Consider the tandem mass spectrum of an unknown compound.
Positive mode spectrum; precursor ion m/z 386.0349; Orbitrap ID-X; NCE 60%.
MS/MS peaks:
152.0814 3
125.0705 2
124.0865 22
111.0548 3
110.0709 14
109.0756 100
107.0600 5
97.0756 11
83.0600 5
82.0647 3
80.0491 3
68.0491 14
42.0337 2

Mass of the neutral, [M+H]+ basis: 386.0349 - 1.0073 = 385.0276 Da
The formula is C14H16IN3O2 (-2.9 ppm, RDBE 8).
Key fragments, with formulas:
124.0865 C6H10N3+, loss of C8H7IO2
110.0709 C5H8N3+, loss of C9H9IO2
109.0756 C6H9N2+, loss of C8H8INO2
107.0600 C6H7N2+, loss of C8H10INO2
97.0756 C5H9N2+, loss of C9H8INO2
These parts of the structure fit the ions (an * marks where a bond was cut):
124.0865 *NCc1cn(C)nc1C
109.0756 *Cc1cn(C)nc1C
107.0600 *Cc1cn(C)nc1C
97.0756 *c1cn(C)nc1C
Result: N-[(1,3-dimethyl-1H-pyrazol-4-yl)methyl]-2-(4-iodophenoxy)acetamide | C14H16IN3O2 | Ic1ccc(OCC(=O)NCc2cn(C)nc2C)cc1
